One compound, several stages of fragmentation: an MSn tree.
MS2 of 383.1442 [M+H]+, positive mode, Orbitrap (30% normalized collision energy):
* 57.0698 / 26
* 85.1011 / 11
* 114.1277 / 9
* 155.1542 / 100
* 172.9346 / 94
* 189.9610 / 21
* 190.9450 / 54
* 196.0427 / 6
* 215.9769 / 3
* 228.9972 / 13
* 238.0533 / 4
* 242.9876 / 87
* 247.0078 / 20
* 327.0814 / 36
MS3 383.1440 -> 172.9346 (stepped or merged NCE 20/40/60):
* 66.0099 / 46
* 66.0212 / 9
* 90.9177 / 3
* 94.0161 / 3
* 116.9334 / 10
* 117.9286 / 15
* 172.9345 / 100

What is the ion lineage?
C17H28BrN4O+ -(C13H26N2)-> C4H2BrN2O+
Predicted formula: C17H27BrN4O. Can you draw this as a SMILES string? CCC(CC)CN(CCC#N)C(=O)c1nn(C(C)(C)C)cc1Br.
